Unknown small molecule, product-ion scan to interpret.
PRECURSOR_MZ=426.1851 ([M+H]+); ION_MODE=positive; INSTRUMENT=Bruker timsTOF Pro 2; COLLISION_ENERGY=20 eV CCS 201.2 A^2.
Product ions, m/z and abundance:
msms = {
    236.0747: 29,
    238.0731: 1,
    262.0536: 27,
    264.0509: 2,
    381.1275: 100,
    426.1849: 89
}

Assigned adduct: [M+H]+. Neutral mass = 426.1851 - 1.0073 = 425.1778 Da.
Elemental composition C23H27N3O3S (+1.2 ppm, RDBE 12), picked from 136 formulas within 10 ppm.
The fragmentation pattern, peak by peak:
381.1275 C21H21N2O3S+, loss of dimethylamine or ethylamine (C2H7N)
262.0536 C13H12NO3S+, loss of C10H16N2
236.0747 C12H14NO2S+, loss of C11H14N2O
Fragments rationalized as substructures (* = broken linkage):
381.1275 *Cc1ccc(CNC(=O)c2sc(-c3ccc(OC)c(OC)c3)nc2C)cc1
262.0536 *C(=O)c1sc(-c2ccc(OC)c(OC)c2)nc1C
236.0747 *c1sc(-c2ccc(OC)c(OC)c2)nc1C
We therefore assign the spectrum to COc1ccc(-c2nc(C)c(C(=O)NCc3ccc(CN(C)C)cc3)s2)cc1OC, a compound of formula C23H27N3O3S.
